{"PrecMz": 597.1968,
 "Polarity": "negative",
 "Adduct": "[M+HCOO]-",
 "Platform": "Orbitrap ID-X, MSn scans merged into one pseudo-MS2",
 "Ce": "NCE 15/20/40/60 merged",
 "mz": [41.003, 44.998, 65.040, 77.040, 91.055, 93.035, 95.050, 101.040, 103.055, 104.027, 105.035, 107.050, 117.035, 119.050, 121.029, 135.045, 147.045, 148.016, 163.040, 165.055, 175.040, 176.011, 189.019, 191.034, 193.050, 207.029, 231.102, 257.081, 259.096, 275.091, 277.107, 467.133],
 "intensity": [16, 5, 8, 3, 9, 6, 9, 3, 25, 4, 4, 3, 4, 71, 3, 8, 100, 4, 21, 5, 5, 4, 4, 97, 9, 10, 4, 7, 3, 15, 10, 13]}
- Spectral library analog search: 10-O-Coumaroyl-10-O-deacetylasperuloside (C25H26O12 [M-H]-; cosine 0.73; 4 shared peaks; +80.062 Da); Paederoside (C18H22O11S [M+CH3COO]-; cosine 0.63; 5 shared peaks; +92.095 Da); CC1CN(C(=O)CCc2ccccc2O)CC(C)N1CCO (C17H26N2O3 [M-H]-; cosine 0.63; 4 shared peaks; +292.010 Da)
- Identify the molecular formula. C30H32O10
